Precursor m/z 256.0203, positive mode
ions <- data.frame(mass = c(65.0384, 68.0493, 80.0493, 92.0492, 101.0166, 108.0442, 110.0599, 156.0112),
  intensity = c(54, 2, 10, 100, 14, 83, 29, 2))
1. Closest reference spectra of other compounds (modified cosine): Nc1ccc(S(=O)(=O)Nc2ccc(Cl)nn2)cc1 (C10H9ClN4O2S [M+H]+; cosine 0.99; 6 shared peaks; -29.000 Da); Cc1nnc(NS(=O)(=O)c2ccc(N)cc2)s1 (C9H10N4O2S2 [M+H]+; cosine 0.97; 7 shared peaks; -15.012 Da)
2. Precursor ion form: [M+H]+
3. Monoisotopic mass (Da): 255.0136
4. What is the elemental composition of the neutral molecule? C9H9N3O2S2
5. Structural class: Benzene and substituted derivatives / Benzenesulfonamides
6. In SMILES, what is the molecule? c1(N)ccc(S(=O)(=O)Nc2nccs2)cc1
7. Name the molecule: sulfathiazole
8. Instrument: Orbitrap ID-X
9. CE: NCE 60
